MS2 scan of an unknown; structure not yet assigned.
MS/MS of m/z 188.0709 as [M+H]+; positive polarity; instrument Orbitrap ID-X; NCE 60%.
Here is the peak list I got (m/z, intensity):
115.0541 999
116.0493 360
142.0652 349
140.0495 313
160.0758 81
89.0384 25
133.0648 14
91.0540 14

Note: [M+H]+ assumed; M = 188.0709 - 1.0073 = 187.0636 Da.
Neutral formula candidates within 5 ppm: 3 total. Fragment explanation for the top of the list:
C11H9NO2 +1.6 ppm, 100%
C6H12F3NS -3.4 ppm, 0%
C8H10FNO3 -4.5 ppm, 1%
In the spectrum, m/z 142.0652 is attributed to C10H8N+ from C11H9NO2, which C8H10FNO3 cannot reproduce.
In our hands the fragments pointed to C11H9NO2: +1.6 ppm, RDBE 8.
Sub-formulas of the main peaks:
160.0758 C10H10NO+, loss of carbon monoxide (CO)
142.0652 C10H8N+, loss of formic acid (or H2O + CO) (CH2O2)
140.0495 C10H6N+, loss of CH4O2
Which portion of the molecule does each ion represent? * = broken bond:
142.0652 *c1cc(C)c2ccccc2n1
140.0495 *c1cc(C)c2ccccc2n1
Based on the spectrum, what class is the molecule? Organoheterocyclic compounds / Quinolines and derivatives
Annotated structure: 4-methylquinoline-2-carboxylic acid (C11H9NO2), Cc1cc(C(=O)O)nc2ccccc12
